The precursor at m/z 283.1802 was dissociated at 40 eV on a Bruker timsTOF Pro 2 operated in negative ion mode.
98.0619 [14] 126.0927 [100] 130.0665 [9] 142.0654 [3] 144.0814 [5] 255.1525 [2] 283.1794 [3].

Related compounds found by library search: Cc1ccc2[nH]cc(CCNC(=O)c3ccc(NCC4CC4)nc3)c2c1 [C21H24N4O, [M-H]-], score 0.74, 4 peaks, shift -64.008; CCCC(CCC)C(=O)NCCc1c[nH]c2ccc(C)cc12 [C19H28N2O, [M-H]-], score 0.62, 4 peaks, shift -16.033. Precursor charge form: [M-H]-. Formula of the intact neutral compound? C18H24N2O. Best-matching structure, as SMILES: c1[nH]c2cccc(C)c2c1CCNC(=O)C1(CC)CCC1.
